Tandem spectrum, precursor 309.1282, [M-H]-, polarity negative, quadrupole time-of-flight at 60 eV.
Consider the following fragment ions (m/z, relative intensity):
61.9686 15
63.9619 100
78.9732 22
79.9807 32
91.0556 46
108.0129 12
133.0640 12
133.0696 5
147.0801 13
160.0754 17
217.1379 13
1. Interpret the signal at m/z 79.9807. H2NO2S-
2. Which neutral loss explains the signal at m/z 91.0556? C8H14N2O3S
3. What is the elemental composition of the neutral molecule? C15H22N2O3S
4. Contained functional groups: amide; sulfonamide; benzene ring; piperidine
5. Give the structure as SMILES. CCS(=O)(=O)N1CCC(NC(=O)c2cccc(C)c2)CC1
